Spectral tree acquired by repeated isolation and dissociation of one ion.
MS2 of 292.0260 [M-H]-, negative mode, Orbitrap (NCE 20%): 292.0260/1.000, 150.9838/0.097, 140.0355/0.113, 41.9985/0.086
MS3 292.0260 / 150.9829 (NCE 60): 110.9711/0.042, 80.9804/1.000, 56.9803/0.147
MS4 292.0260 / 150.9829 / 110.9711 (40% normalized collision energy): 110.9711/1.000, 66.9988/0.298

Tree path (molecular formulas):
C11H9F3NO3S-, minus C6H7NO3 gives C5H2F3S-, minus F2H2 gives C5FS-
1. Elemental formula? C11H10F3NO3S
2. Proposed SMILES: O=C(O)C1(CNC(=O)c2cscc2C(F)(F)F)CC1
